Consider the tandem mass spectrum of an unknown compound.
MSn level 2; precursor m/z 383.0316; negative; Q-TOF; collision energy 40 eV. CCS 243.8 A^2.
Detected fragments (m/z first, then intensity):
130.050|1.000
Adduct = [M-H]-
Formula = C15H14Cl2N4O4
Name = 4-{[1-(2,4-dichlorophenyl)-1H-pyrazol-3-yl]carbamoyl}morpholine-2-carboxylic acid
Smiles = O=C(O)C1CN(C(=O)Nc2ccn(-c3ccc(Cl)cc3Cl)n2)CCO1
